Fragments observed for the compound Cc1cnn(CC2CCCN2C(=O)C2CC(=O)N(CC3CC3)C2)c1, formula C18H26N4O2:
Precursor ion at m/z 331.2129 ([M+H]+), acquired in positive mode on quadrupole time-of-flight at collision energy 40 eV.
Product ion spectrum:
minor (below 5%): m/z 146.072 146.075 168.150 195.117
intermediate (5-30%): m/z 69.034 84.080 91.056 105.071 120.056 249.164
dominant (above 30% of base peak): m/z 70.066 138.092
CCS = 187.1
